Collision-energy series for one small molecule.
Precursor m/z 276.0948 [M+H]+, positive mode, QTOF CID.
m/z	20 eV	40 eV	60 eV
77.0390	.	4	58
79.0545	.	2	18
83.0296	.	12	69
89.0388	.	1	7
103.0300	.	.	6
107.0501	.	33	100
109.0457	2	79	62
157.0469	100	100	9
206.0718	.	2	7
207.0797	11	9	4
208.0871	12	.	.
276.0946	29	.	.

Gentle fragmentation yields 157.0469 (C8H7F2O+) as the main ion, while stronger fragmentation makes 107.0501 (C7H7O+) the main ion.
FRAGMENTS: 208.0871 C13H10N3+; 157.0469 C8H7F2O+; 107.0501 C7H7O+; 79.0545 C6H7+; 77.0390 C6H5+
FORMULA: C14H11F2N3O
SMILES: N#Cc1ccnc(NCc2cccc(OC(F)F)c2)c1
